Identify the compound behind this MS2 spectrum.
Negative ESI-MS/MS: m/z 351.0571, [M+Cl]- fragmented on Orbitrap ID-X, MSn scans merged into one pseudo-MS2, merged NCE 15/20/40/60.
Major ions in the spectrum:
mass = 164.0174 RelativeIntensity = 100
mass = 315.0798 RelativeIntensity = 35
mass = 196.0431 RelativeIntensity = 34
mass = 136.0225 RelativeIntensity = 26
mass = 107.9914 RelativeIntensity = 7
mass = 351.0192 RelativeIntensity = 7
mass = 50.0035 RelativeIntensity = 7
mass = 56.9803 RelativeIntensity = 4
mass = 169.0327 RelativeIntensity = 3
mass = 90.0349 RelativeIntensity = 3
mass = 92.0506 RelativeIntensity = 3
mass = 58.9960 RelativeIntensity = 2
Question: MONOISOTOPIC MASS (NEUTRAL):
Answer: 316.0882
Question: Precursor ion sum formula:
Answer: C16H16ClN2O3S-
Question: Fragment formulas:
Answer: 315.0798 C16H15N2O3S-; 196.0431 C9H10NO2S-; 169.0327 C8H9O2S-; 164.0174 C8H6NOS-; 136.0225 C7H6NS-; 107.9914 C5H2NS-
Question: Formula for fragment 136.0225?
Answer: C7H6NS-
Question: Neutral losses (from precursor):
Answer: ClH (hydrogen chloride) to 315.0798
Question: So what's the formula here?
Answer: C16H16N2O3S
Question: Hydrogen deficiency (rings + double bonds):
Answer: 10
Question: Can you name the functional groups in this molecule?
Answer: ester; methoxy; urea; benzene ring; thiophene
Question: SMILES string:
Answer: COC(=O)c1c(NC(=O)Nc2ccccc2)sc2c1CCC2
